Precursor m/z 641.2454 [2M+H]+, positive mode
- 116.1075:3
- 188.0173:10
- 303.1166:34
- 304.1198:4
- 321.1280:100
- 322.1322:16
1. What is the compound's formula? C16H20N2O3S
2. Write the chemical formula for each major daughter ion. 188.0173 C10H6NOS+, 116.1075 C6H14NO+
3. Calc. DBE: 8
4. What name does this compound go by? N-[3-hydroxy-2-(hydroxymethyl)-2-methylpropyl]-N-methyl-5-(pyridin-3-yl)thiophene-2-carboxamide
5. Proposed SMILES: CN(CC(C)(CO)CO)C(=O)c1ccc(-c2cccnc2)s1
6. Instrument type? Bruker timsTOF Pro 2
7. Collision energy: 40 eV
8. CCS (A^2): 236.8
